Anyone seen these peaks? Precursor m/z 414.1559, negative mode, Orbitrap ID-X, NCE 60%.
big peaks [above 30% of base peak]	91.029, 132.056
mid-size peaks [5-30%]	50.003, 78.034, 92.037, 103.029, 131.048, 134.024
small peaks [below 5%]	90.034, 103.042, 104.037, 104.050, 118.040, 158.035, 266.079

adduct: [M-H]-
formula: C23H21N5O3
smiles: CCOc1ccc(NC(=O)Cc2nnc3ccc(C(=O)Nc4ccccc4)cn23)cc1
name: 3-{[(4-ETHOXYPHENYL)CARBAMOYL]METHYL}-N-PHENYL-[1,2,4]TRIAZOLO[4,3-A]PYRIDINE-6-CARBOXAMIDE
